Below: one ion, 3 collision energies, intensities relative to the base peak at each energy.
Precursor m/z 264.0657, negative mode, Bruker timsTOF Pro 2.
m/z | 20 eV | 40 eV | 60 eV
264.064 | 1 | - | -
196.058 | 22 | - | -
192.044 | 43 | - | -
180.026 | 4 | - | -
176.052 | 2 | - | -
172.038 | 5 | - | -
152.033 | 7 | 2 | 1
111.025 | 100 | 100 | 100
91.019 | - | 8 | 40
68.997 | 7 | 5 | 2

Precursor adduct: [M-H]-. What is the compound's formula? C11H11F4NO2. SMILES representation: CC(Oc1cccc(F)c1)C(=O)NCC(F)(F)F.
